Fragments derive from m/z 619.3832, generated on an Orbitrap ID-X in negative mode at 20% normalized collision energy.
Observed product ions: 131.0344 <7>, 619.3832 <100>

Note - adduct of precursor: [M-H]-
Q: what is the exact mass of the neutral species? 620.3924
Provide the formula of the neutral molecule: C35H56O9
Peak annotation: 131.0344 C5H7O4-
What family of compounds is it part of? Lipids and lipid-like molecules > Steroids and steroid derivatives > Steroidal glycosides
Please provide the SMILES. CC(=CCCC(C)C1CC(O)C2(C)C3CCC4C(C)(C)C(OC5OCC(O)C(O)C5O)CCC45CC35CC(O)C12C)C(=O)O
